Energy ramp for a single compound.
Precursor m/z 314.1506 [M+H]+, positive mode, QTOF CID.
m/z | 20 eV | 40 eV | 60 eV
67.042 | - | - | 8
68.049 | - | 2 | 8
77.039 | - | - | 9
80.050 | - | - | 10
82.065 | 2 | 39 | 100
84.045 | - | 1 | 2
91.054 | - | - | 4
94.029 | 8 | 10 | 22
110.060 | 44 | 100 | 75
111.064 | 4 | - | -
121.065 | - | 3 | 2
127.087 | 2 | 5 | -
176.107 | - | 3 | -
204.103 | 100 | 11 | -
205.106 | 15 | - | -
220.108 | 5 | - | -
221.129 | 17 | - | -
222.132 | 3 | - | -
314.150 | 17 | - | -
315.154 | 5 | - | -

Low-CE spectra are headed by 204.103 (C12H14NO2+); high-CE spectra are headed by 82.065 (C5H8N+).
What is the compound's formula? C17H19N3O3. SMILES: O=C(NC1CC(=O)N(CCOc2ccccc2)C1)c1ccc[nH]1.
